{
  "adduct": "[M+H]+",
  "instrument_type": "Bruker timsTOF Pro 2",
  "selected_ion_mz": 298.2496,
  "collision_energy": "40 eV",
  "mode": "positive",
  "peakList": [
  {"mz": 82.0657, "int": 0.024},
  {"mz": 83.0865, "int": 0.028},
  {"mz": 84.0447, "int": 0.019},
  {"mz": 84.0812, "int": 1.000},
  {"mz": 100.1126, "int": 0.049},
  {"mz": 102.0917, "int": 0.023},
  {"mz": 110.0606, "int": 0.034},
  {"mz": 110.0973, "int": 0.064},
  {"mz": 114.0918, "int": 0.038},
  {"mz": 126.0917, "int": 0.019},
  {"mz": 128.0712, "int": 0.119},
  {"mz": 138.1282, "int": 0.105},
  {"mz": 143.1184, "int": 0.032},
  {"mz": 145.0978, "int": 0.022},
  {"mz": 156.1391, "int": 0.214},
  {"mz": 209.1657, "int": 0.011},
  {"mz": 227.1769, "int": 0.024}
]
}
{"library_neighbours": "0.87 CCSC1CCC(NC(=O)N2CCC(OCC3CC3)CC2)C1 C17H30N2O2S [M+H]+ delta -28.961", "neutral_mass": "297.2416", "candidate_formulas": "C16H31N3O2 (+2.3 ppm), C9H28FN9O (+7.5 ppm), C11H29F2N7 (-9.8 ppm)", "formula": "C16H31N3O2", "diagnostic_ions": "84.0812 = tetrahydropyridinium (piperidine type)", "smiles": "CCC(N)(CC)CNC(=O)N1CCCC(OC2CCC2)C1"}
